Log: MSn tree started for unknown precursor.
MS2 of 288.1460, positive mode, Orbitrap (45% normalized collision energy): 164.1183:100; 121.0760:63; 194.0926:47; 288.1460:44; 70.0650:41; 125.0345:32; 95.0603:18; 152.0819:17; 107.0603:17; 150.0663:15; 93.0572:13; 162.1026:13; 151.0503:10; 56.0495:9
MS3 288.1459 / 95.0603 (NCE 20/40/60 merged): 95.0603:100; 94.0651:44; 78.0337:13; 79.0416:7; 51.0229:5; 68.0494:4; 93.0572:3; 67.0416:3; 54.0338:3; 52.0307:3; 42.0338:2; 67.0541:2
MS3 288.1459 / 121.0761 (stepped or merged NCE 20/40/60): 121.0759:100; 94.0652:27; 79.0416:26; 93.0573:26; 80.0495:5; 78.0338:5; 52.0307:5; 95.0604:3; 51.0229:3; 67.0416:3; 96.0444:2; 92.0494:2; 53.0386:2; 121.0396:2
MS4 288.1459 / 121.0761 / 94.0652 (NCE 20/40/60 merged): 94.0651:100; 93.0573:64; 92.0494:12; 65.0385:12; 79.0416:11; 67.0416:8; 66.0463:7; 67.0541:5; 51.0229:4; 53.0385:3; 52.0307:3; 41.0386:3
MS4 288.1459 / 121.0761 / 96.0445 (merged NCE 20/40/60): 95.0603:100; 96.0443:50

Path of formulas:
C14H18N5O2+, minus C9H11N3O2 gives C5H7N2+
C14H18N5O2+, minus C7H9N3O2 gives C7H9N2+, minus CHN gives C6H8N+
ADDUCT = [M+H]+
FORMULA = C14H17N5O2
SMILES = Cn1c(C(=O)N2CCN(c3ccncc3)CC2)c[nH]c1=O
